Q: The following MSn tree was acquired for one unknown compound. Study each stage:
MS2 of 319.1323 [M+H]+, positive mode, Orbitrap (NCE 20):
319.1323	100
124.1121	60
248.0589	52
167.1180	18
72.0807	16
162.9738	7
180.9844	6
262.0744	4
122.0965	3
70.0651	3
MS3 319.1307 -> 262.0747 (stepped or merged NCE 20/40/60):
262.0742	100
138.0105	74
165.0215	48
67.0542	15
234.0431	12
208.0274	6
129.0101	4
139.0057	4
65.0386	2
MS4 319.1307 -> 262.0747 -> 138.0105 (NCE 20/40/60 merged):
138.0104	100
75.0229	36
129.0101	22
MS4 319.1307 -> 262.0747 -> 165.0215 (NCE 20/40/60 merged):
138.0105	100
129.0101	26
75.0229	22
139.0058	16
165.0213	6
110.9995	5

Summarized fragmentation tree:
C16H20ClN4O+ -(C3H7N)-> C13H13ClN3O+
Elemental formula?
C16H19ClN4O
Annotation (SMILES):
Clc1cccc(-c2nnc(NC3CCN(C4CC4)CC3)o2)c1
Common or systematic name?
N-[5-(3-chlorophenyl)-1,3,4-oxadiazol-2-yl]-1-cyclopropylpiperidin-4-amine
